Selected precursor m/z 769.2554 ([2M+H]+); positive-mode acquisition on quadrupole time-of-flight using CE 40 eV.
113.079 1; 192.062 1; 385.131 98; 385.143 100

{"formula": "C19H20N4O3S", "smiles": "c1(-c2nnc(C)n2C)cccc(NC(=O)c2cccc(S(=O)(=O)CC)c2)c1", "name": "N-[3-(4,5-dimethyl-4H-1,2,4-triazol-3-yl)phenyl]-3-(ethanesulfonyl)benzamide"}
